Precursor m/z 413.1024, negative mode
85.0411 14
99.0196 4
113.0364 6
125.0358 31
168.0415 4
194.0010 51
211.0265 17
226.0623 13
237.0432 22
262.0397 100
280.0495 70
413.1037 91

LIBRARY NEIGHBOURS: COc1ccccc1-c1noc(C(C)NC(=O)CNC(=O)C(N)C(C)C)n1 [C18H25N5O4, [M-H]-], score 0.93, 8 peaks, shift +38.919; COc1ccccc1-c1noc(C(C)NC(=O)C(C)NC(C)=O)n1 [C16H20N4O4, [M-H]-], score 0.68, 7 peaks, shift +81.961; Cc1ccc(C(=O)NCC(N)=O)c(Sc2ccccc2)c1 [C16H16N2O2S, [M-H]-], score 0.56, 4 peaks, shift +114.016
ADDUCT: [M-H]-
NEUTRAL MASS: 414.1095
CANDIDATE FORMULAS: C13H24ClF4N2O4P (-0.4 ppm), C20H19ClN4O4 (+0.5 ppm), C12H25F3N2O6S2 (-2.3 ppm), C19H16F2N6OS (+5.4 ppm), C14H16F6N6S (+8.6 ppm); 234 CHNOPSFCl formulas within 10 ppm
FORMULA: C20H19ClN4O4
SMILES: COc1ccccc1-c1noc(C(C)NC(=O)CNC(=O)c2ccccc2Cl)n1
INSTRUMENT: Bruker timsTOF Pro 2
COLLISION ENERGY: 20 eV
CCS: 202.0
